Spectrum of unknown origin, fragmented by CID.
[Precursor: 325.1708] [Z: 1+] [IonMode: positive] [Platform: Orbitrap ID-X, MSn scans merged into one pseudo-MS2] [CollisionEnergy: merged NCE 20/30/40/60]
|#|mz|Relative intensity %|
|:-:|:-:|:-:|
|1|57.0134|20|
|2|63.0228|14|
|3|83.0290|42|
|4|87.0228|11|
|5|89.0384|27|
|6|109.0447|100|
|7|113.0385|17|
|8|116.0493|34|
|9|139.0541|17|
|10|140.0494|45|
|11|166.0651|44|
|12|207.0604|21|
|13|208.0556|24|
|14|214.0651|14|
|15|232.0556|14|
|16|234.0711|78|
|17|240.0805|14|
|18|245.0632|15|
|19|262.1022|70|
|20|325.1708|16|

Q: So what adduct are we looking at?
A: [M+H]+
Q: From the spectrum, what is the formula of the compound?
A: C20H21FN2O
Q: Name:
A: Escitalopram
Q: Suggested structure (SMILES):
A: CN(C)CCCC1(c2ccc(F)cc2)OCc2cc(C#N)ccc21
